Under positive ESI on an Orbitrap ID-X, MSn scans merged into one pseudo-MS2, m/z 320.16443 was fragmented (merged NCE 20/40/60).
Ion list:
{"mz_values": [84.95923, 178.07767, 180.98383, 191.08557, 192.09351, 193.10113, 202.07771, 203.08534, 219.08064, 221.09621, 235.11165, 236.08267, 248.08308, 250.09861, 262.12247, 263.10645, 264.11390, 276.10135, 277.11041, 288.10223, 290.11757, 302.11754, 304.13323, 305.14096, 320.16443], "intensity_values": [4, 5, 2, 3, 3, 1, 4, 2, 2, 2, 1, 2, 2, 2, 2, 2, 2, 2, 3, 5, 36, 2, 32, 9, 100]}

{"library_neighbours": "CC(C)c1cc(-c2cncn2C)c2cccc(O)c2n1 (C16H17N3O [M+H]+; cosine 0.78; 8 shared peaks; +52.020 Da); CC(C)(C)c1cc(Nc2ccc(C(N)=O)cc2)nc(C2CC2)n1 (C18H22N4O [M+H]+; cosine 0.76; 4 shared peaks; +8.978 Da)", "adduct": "[M+H]+", "neutral_mass": "319.1572", "formula": "C21H21NO2", "fragments": "305.14096 C20H19NO2+; 304.13323 C20H18NO2+; 290.11757 C19H16NO2+", "rdbe": "12", "name": "Neosalvianen", "smiles": "o1cc(C)c2c3nc(C)oc3c3c4c(ccc3c12)C(C)(C)CCC4", "reported_from": "Salvia yunnanensis, Salvia miltiorrhiza"}
